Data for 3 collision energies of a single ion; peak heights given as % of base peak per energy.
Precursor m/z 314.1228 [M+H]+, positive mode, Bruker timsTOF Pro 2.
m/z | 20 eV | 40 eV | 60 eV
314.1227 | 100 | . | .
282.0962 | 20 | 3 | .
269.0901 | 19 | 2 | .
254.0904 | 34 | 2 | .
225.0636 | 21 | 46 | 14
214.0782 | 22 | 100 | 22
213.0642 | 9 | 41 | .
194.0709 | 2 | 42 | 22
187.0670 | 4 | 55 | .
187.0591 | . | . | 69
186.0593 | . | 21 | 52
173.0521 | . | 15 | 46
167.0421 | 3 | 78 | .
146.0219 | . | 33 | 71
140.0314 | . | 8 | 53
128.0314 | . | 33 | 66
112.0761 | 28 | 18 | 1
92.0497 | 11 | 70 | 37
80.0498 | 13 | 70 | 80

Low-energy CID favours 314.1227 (C13H15F3N5O+), whereas high-energy CID favours 80.0498 (C5H6N+).
1. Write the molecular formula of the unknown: C13H14F3N5O
2. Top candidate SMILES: c1cnc(N2CC(OC)C(c3c[nH]nn3)C2)c(C(F)(F)F)c1
3. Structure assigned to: 2-[(3S,4S)-3-methoxy-4-(1H-1,2,3-triazol-4-yl)pyrrolidin-1-yl]-3-(trifluoromethyl)pyridine
